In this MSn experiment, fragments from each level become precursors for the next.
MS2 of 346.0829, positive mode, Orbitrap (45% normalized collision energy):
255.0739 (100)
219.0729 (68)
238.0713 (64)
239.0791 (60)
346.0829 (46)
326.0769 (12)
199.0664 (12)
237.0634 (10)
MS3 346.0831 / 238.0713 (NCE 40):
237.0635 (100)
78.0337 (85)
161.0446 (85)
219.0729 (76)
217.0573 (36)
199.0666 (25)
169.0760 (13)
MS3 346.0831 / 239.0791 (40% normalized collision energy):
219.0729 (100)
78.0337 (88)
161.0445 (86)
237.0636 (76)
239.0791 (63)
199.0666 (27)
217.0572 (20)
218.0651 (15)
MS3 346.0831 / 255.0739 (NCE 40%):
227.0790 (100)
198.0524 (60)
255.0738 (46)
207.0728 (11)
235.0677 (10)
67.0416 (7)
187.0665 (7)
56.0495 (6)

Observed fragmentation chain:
C14H15F3N3O2S+, minus C2H5NO2S gives C12H10F3N2+
{"adduct": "[M+H]+", "formula": "C14H14F3N3O2S", "smiles": "CN(C)S(=O)(=O)c1ccc(Nc2cccc(C(F)(F)F)c2)nc1"}
